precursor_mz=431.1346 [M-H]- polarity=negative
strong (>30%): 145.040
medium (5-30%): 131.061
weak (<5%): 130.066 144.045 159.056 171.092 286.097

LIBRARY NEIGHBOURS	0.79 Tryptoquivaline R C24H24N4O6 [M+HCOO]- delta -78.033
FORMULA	C23H20N4O5
FRAGMENTS	171.092 C11H11N2-, 145.040 C8H5N2O-, 131.061 C8H7N2-
NP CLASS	Alkaloids > Anthranilic acid alkaloids > Quinazoline alkaloids
NAME	Tryptoquivaline G
SMILES	c1nc2ccccc2c(=O)n1C1CC2(OC1=O)c1ccccc1N1C(=O)C(C)(C)N(O)C12
INSTRUMENT	Orbitrap ID-X
COLLISION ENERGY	NCE 60%
